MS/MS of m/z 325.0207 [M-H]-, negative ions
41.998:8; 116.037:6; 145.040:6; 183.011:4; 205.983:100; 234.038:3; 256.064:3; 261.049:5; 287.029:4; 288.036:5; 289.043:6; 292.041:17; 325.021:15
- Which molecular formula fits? C17H11ClN2OS
- Annotate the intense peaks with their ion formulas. 289.043 C17H9N2OS-; 261.049 C16H9N2S-; 116.037 C7H4N2-; 41.998 CNO-
- Key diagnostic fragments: 41.998 = cyanate
- Structure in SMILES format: c12cc(Cl)ccc1scc2Cc1nc(=O)c2ccccc2[nH]1
- Which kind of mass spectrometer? Orbitrap ID-X
- CE: NCE 60%
